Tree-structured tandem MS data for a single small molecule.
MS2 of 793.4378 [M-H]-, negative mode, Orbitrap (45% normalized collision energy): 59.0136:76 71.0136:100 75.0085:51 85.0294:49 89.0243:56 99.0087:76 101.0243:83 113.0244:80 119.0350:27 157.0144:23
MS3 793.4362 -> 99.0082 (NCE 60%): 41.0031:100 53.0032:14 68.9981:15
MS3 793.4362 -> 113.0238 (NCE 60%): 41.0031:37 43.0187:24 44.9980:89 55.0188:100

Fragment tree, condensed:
C42H65O14- -(C38H62O11)-> C4H3O3-
C42H65O14- -(C37H60O11)-> C5H5O3-
FORMULA: C42H66O14
NP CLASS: Terpenoids / Triterpenoids / Oleanane triterpenoids
SMILES: C1=C2C3CC(C)(C)CCC3(C(=O)O)CCC2(C)C2(C)CCC3C(C)(C)C(OC4OC(C(=O)O)C(O)C(O)C4OC4OC(CO)C(O)C(O)C4O)CCC3(C)C2C1
NAME: Zingibroside R1
MAIN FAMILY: Araliaceae
